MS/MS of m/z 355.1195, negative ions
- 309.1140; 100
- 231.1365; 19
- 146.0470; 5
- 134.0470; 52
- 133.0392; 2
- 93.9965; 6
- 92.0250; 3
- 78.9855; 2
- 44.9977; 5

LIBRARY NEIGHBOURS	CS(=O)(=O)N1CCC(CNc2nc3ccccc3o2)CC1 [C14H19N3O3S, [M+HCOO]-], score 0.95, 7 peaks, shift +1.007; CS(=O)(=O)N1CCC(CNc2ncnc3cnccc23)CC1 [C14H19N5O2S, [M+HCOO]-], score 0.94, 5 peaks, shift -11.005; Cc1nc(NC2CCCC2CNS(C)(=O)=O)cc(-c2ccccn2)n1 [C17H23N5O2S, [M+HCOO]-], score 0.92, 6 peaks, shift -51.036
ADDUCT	[M+HCOO]-
CANDIDATE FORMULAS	C12H24ClN2O3P (0.0 ppm), C12H18N6O2S (+0.3 ppm), C13H24Cl2N2O2 (-0.6 ppm); 20 CHNOPSFCl formulas within 5 ppm
FORMULA	C12H18N6O2S
GROUPS	sulfonamide; piperidine; pyrazole; pyrimidine
SMILES	CS(=O)(=O)N1CCC(CNc2ncnc3[nH]ncc23)CC1
INSTRUMENT	Orbitrap ID-X
COLLISION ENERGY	stepped or merged NCE 15/20/60
